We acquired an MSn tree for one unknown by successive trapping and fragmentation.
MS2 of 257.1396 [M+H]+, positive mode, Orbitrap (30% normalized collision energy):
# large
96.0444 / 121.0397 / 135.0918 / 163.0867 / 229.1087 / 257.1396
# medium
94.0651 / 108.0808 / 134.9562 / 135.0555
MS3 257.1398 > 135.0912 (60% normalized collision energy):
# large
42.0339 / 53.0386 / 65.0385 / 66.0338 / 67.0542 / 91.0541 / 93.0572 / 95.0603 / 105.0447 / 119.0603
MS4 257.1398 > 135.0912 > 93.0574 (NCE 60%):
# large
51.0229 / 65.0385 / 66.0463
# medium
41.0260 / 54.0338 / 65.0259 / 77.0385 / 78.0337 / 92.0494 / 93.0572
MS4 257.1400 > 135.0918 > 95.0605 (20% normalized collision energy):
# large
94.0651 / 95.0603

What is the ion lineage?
C14H17N4O+ -(C6H6N2O)-> C8H11N2+ -(C2H4N)-> C6H7N+
C14H17N4O+ -(C6H6N2O)-> C8H11N2+ -(C3H4)-> C5H7N2+
FORMULA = C14H16N4O
SMILES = Cn1ncc(C2CCC2)c1C(=O)Nc1ccncc1
